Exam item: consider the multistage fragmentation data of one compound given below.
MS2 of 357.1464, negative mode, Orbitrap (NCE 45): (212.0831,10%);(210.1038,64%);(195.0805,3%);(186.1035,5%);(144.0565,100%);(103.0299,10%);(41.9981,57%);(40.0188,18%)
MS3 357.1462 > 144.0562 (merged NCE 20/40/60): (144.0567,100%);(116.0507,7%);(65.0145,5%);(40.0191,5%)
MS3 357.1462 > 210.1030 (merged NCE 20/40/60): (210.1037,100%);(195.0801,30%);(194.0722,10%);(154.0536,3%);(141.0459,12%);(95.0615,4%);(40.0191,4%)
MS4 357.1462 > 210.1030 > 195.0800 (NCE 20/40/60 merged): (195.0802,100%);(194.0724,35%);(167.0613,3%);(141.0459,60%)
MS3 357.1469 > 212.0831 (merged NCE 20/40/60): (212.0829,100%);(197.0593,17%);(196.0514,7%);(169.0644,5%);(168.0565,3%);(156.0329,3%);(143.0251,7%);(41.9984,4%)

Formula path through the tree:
C20H17N6O- -(C12H11N3O)-> C8H6N3-
C20H17N6O- -(C8H7N3)-> C12H10N3O-
adduct	[M-H]-
formula	C20H18N6O
smiles	Cc1ncn(-c2ccc(NC(=O)c3cc(-c4ccccn4)n[nH]3)cc2)c1C
